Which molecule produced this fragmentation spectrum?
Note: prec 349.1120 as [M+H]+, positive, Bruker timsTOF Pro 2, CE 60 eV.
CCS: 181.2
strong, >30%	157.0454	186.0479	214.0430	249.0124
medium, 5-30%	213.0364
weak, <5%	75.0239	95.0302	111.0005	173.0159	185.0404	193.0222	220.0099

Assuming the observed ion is [M+H]+, M is 349.1120 - 1.0073 = 348.1047 Da.
formula_candidates=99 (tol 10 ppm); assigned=C18H18ClFN2O2; error=+1.8 ppm; rdbe=10
Going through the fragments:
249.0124 C13H7ClFO2+, loss of C5H12N2
213.0364 C13H6FO2+, loss of C5H13ClN2
193.0222 C11H7ClF+, loss of C7H12N2O2
185.0404 C12H6FO+, loss of C6H13ClN2O
157.0454 C11H6F+, loss of C7H13ClN2O2
Possible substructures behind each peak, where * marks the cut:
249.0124 *C(=O)c1cc(Cl)ccc1Oc1ccc(F)cc1
213.0364 *C(=O)c1cc(*)ccc1Oc1ccc(F)cc1
185.0404 *c1ccc(Oc2ccc(F)cc2)c(*)c1
Output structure NCC1CCN(C(=O)c2cc(Cl)ccc2Oc2ccc(F)cc2)C1, formula C18H18ClFN2O2.
